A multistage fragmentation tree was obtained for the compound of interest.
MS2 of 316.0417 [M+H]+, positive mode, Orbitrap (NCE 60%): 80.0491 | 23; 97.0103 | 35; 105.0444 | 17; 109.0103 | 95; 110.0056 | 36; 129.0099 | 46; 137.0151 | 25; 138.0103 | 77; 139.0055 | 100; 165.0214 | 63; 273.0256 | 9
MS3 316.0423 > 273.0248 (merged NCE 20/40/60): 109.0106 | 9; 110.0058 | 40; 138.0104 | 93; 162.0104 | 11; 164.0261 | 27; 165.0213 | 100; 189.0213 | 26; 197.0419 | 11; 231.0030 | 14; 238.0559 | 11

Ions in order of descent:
C14H11ClN5S+ -(HN3)-> C14H10ClN2S+
1. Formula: C14H10ClN5S
2. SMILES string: Clc1ccc(C2C=C(c3cccs3)Nc3nnnn32)cc1
3. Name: 7-(4-chlorophenyl)-5-(2-thienyl)-4,7-dihydrotetraazolo[1,5-a]pyrimidine
